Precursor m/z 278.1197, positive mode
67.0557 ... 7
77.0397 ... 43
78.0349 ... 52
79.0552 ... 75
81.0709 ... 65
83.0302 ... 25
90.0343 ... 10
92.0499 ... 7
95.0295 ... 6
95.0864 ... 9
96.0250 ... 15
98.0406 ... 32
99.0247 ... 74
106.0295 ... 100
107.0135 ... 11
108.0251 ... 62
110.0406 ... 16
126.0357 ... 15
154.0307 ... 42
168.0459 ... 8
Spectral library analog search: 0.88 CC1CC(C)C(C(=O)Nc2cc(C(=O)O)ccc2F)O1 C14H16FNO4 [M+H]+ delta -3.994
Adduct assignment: [M+H]+
Elemental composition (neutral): C15H16FNO3
Precursor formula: C15H17FNO3+
What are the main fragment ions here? 154.0307 C7H5FNO2+; 126.0357 C6H5FNO+; 110.0406 C6H5FN+; 108.0251 C6H3FN+; 81.0709 C6H9+
Connectivity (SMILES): O=C(CC1=CCCCC1)Nc1cc(C(=O)O)ccc1F
Which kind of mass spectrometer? Bruker timsTOF Pro 2
Collision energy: 60 eV
Collision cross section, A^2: 167.3
